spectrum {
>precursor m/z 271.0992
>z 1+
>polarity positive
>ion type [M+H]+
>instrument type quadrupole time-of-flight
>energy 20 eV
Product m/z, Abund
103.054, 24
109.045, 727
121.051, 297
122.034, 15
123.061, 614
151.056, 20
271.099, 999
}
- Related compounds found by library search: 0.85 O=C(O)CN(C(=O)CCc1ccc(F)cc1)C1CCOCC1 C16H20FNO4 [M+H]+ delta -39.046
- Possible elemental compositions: C14H11FN4O (+0.9 ppm), C11H20F2OS2 (-1.6 ppm), C9H11F5N4 (+5.7 ppm), C7H8F2N10 (+6.6 ppm); 27 CHNOPSFCl formulas within 10 ppm
- Provide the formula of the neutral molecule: C14H11FN4O
- Can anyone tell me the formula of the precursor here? C14H12FN4O+
- Formula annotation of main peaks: 123.061 C8H8F+, 121.051 C5H5N4+, 109.045 C7H6F+
- Do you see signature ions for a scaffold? 109.045 = fluorobenzyl
- How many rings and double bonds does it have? 11
- Identify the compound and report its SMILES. Fc1ccc(CCc2nc(-c3cnccn3)no2)cc1
